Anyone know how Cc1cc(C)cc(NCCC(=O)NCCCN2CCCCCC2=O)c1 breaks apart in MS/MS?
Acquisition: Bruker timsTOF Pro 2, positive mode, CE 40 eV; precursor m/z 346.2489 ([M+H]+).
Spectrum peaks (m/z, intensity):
98.0970:9(C6H12N+) 100.0762:9(C5H10NO+) 126.0918:18(C7H12NO+) 134.0969:61(C9H12N+) 153.1391:9(C9H17N2+) 154.1231:100(C9H16NO+) 171.1495:3(C9H19N2O+)
Collision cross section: 187.8
